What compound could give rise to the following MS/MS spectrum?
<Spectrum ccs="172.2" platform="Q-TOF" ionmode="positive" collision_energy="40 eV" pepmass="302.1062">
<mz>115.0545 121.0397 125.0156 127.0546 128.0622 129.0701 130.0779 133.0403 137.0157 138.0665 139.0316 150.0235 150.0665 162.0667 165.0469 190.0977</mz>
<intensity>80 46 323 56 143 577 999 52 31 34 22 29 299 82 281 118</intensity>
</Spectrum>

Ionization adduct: [M+H]+
Which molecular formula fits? C16H16ClN3O
Compound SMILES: NC(=O)c1ccnc(N2CCCC2c2ccc(Cl)cc2)c1
